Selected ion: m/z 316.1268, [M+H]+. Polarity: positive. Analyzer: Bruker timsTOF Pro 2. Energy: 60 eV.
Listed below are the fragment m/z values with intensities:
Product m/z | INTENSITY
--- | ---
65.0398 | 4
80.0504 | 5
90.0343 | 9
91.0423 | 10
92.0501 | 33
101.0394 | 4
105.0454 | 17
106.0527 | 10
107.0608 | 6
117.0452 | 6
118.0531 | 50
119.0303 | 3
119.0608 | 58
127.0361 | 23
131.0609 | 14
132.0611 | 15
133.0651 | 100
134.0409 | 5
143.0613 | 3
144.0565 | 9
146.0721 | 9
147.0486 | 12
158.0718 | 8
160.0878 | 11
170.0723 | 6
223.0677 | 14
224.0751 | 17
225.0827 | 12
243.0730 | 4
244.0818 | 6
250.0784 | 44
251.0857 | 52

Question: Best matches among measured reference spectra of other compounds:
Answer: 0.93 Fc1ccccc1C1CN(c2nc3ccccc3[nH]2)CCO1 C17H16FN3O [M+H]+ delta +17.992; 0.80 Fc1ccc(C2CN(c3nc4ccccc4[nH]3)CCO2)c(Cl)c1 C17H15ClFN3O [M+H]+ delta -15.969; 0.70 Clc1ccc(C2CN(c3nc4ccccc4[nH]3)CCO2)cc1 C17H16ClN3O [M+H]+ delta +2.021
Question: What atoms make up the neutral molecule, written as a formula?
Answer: C17H15F2N3O
Question: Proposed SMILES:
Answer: Fc1ccc(C2CN(c3nc4ccccc4[nH]3)CCO2)c(F)c1
